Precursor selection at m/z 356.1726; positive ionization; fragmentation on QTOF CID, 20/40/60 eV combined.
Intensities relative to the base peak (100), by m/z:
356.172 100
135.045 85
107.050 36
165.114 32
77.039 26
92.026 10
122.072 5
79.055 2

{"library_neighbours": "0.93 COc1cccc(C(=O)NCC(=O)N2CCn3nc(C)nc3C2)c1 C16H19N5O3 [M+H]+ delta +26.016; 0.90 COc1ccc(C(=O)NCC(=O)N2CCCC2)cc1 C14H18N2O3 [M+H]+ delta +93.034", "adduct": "[M+H]+", "candidate_formulas": "C18H21N5O3 (+2.5 ppm), C14H25F3N3O2P (+4.7 ppm), C12H22N9O2P (+5.4 ppm), C13H27F2N5S2 (-6.4 ppm), C15H23ClFN7 (-9.6 ppm); 45 CHNOPSFCl formulas within 10 ppm", "formula": "C18H21N5O3", "fragments": "165.114 C8H13N4+; 135.045 C8H7O2+; 107.050 C7H7O+", "name": "N-(2-{3-cyclopropyl-5H,6H,7H,8H-[1,2,4]triazolo[4,3-a]pyrazin-7-yl}-2-oxoethyl)-3-methoxybenzamide", "smiles": "COc1cccc(C(=O)NCC(=O)N2CCn3c(nnc3C3CC3)C2)c1"}
